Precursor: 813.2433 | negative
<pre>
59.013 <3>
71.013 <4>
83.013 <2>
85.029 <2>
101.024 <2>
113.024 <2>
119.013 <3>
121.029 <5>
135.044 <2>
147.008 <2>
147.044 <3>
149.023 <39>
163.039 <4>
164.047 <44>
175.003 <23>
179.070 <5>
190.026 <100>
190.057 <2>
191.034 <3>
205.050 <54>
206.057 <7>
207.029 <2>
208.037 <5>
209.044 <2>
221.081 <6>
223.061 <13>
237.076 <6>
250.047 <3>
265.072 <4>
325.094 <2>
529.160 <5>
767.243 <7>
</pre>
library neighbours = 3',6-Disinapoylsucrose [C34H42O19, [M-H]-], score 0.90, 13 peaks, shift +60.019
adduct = [M+HCOO]-
formula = C35H44O19
fragments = 237.076 C12H13O5-, 223.061 C11H11O5-, 221.081 C12H13O4-, 206.057 C11H10O4-, 205.050 C11H9O4-, 190.026 C10H6O4-, 164.047 C9H8O3-, 149.023 C8H5O3-
rdbe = 14
np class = Shikimates and Phenylpropanoids > Lignans
name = Tenuifoliside C
smiles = COc1cc(C=CC(=O)OCC2OC(OC3(CO)OC(CO)C(O)C3OC(=O)C=Cc3cc(OC)c(OC)c(OC)c3)C(O)C(O)C2O)cc(OC)c1O
instrument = Orbitrap ID-X
collision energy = merged NCE 15/20/60
